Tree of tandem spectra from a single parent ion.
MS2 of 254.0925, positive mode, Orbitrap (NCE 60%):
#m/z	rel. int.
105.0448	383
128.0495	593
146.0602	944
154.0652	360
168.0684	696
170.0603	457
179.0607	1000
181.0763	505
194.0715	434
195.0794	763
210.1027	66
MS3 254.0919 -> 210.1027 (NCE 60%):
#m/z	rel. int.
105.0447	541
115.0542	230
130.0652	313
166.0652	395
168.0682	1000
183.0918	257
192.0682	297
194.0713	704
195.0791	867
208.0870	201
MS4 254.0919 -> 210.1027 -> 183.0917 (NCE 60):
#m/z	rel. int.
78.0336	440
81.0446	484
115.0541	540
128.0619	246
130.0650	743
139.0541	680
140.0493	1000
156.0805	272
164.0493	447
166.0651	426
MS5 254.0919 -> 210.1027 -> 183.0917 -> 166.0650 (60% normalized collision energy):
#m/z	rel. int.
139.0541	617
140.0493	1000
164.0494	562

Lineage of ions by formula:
C14H12N3O2+ -(CO2)-> C13H12N3+ -(CHN)-> C12H11N2+ -(H3N)-> C12H8N+
1. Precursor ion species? [M+H]+
2. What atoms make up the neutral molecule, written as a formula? C14H11N3O2
3. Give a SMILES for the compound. c1ccccc1-c1ccnc2c1c(C(=O)O)nn2C
